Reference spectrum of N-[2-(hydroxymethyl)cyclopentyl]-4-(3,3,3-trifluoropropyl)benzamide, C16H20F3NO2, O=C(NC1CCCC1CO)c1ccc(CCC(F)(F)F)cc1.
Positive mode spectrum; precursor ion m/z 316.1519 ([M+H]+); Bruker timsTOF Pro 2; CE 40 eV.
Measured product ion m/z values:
m/z 79.0543 (0.02) 81.0699 (0.06) 91.0542 (0.04) 109.0451 (0.26) 173.0579 (0.09) 201.0530 (1.00) 218.0795 (0.03)
